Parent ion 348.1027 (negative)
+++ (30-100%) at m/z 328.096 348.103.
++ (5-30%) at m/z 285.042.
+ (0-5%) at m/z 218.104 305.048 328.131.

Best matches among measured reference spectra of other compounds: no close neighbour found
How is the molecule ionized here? [M-H]-
Which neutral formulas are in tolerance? C16H17ClFN5O (-1.7 ppm), C13H20FN3O5S (-2.3 ppm), C11H26Cl2N3O3P (+3.1 ppm), C15H24ClNO4S (-4.2 ppm); 46 CHNOPSFCl formulas within 5 ppm
Formula: C16H17ClFN5O
Calculated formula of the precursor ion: C16H16ClFN5O-
Functional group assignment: benzene ring; pyrazole; pyrimidine; aryl fluoride; aryl chloride
Proposed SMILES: CC(C)C(Nc1nc2c(cnn2C)c(=O)[nH]1)c1ccc(Cl)cc1F
MS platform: Orbitrap ID-X
Energy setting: NCE 20
